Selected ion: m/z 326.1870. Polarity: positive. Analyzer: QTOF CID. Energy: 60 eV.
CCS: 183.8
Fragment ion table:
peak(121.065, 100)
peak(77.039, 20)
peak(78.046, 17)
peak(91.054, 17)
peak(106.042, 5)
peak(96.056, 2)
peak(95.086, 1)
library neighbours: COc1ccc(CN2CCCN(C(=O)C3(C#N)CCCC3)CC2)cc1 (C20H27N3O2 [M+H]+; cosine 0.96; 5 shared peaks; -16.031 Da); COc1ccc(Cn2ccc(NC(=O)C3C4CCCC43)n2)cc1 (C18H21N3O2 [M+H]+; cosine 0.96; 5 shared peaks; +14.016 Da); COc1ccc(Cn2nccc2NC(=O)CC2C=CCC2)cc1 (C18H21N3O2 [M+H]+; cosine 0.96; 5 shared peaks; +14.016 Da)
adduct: [M+H-H2O]+
candidate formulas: C13H31Cl2N5O (-0.8 ppm), C19H25N3O3 (+2.0 ppm), C13H27F2N3O5 (-4.6 ppm), C12H30FN5OS2 (+7.9 ppm); 40 CHNOPSFCl formulas within 10 ppm
formula: C19H25N3O3
fragments: 121.065 C8H9O+, 91.054 C7H7+, 78.046 C6H6+, 77.039 C6H5+
groups: urea, benzene ring, morpholine
smiles: c1(C(C)NC(=O)N2CCOC(Cc3ccccc3)C2)c(C)noc1C
